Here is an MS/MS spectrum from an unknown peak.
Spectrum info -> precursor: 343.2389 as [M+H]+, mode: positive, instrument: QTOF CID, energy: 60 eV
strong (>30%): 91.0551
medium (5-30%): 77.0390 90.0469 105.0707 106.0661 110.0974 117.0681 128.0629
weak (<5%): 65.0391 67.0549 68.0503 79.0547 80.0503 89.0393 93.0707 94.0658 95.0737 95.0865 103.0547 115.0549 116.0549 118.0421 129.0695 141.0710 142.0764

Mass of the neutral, [M+H]+ basis: 343.2389 - 1.0073 = 342.2316 Da
Searched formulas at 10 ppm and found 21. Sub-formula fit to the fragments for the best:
C14H30N8S +0.6 ppm, 84%
C21H30N2O2 +2.6 ppm, 93%
C14H27FN8O +7.1 ppm, 89%
C16H28F2N6 -8.0 ppm, 87%
The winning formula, C21H30N2O2, shows a +2.6 ppm deviation and RDBE 8.
My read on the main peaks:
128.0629 C10H8+, loss of C11H23N2O2
118.0421 C8H6O+, loss of C13H25N2O
115.0549 C9H7+, loss of C12H24N2O2
110.0974 C7H12N+, loss of C14H19NO2
106.0661 C7H8N+, loss of C14H23NO2
91.0551 C7H7+, loss of C14H24N2O2; benzyl/tropylium
90.0469 C7H6+, loss of C14H25N2O2
77.0390 C6H5+, loss of C15H26N2O2; phenyl
67.0549 C5H7+, loss of C16H24N2O2
These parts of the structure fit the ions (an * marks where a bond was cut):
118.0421 *Cc1ccc(C(*)=O)cc1
110.0974 *NC(C1CC1)C1CC1
91.0551 *Cc1ccc(*)cc1
90.0469 *Cc1ccc(*)cc1
Verdict: CC1CN(Cc2ccc(C(=O)NC(C3CC3)C3CC3)cc2)CC(C)O1 (formula C21H30N2O2).
